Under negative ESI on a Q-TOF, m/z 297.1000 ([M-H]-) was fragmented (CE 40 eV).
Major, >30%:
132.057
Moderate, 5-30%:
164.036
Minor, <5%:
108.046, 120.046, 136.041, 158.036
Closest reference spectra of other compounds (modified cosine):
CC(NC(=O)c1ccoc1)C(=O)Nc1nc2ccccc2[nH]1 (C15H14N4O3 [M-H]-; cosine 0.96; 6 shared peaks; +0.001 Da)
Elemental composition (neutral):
C15H14N4O3
Write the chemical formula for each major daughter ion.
164.036 C8H6NO3-; 136.041 C7H6NO2-; 132.057 C7H6N3-
Compound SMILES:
Cc1occc1C(=O)NCC(=O)Nc1nc2ccccc2[nH]1
